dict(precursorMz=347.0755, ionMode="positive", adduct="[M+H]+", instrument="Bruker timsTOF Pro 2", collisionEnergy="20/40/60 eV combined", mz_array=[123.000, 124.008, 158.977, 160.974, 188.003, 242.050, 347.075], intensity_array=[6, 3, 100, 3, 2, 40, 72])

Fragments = 242.050 C12H14Cl2N+, 158.977 C7H5Cl2+, 123.000 C7H4Cl+
Formula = C15H20Cl2N2OS
Groups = amide; tertiary amine; thioether; benzene ring; piperidine; aryl chloride
Smiles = CSCC(=O)NC1CCN(Cc2cc(Cl)cc(Cl)c2)CC1
Name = N-{1-[(3,5-dichlorophenyl)methyl]piperidin-4-yl}-2-(methylsulfanyl)acetamide
